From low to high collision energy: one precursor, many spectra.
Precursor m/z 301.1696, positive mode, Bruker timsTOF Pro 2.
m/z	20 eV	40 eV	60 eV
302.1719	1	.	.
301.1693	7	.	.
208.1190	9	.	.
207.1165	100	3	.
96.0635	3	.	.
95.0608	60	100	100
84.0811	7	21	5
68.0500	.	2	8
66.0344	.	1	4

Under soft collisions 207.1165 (C8H19N2O2S+) leads; under hard collisions 95.0608 (C5H7N2+) leads.
Question: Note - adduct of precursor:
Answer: [M+H]+
Question: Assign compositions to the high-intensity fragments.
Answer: 207.1165 C8H19N2O2S+; 95.0608 C5H7N2+; 84.0811 C5H10N+
Question: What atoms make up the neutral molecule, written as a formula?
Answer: C13H24N4O2S
Question: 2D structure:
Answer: CCCS(=O)(=O)NC1CCN(Cc2c[nH]nc2C)CC1
